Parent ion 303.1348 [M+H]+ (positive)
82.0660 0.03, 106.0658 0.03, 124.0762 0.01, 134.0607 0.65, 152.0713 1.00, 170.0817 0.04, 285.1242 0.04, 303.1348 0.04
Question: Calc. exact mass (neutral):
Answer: 302.1267
Question: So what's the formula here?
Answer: C16H18N2O4
Question: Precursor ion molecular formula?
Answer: C16H19N2O4+
Question: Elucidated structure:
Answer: c1(C(=O)O)ccc(C)c(NC(=O)c2nc(C(C)C)oc2C)c1
Question: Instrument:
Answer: Bruker timsTOF Pro 2
Question: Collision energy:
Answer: 20 eV
Question: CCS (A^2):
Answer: 175.6
